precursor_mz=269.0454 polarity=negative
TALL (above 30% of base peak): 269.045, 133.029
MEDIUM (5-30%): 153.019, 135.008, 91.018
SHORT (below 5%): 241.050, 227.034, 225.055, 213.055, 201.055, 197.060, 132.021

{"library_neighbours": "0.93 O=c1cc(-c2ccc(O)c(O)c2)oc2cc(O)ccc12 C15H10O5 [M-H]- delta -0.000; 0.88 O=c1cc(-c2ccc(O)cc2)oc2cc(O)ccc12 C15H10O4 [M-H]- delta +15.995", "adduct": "[M-H]-", "neutral_mass": "270.0528", "candidate_formulas": "C15H10O5 (-0.5 ppm), C7H14N2O7S (+1.9 ppm), C8H10N6O3S (-3.1 ppm), C10H13F3O3S (-4.0 ppm), C12H11FO6 (-4.8 ppm); 21 CHNOPSFCl formulas within 5 ppm", "formula": "C15H10O5", "precursor_ion": "C15H9O5-", "fragments": "135.008 C7H3O3-, 133.029 C8H5O2-, 91.018 C6H3O-", "class": "Phenylpropanoids and polyketides > Aurone flavonoids", "np_class": "Shikimates and Phenylpropanoids > Flavonoids > Aurones", "smiles": "c12cc(O)ccc1C(=O)C(=Cc1ccc(O)c(O)c1)O2", "name": "Sulfuretin", "reported_from": "Toxicodendron vernicifluum, Dalbergia odorifera, Astragalus microcephalus and 7 more", "instrument": "Orbitrap ID-X", "collision_energy": "merged NCE 20/45/60"}
